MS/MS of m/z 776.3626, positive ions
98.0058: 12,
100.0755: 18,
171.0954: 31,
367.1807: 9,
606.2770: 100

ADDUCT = [M+H]+
FORMULA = C40H53N7O5S2
FRAGMENTS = 171.0954 C8H15N2S+; 100.0755 C5H10NO+; 98.0058 C4H4NS+
DIAGNOSTIC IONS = 100.0755 = methylene-morpholinium
CLASS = Carboxylic acids and derivatives / Amino acids, peptides, and analogues
SMILES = CC(C)c1nc(CN(C)C(=O)NC(CCN2CCOCC2)C(=O)NC(CCC(Cc2ccccc2)NC(=O)OCc2cncs2)Cc2ccccc2)cs1
NAME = Cobicistat
INSTRUMENT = Orbitrap ID-X
COLLISION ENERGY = NCE 20%
